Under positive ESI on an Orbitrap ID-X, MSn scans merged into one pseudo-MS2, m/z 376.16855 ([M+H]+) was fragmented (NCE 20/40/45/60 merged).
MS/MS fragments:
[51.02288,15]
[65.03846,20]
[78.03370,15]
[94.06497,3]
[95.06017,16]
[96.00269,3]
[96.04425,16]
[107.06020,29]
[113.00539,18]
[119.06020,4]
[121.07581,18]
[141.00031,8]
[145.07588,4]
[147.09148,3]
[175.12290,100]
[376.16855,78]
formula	C19H25N3O3S
smiles	CCOc1ccccc1S(=O)(=O)NCC1CCN(c2ccccn2)CC1
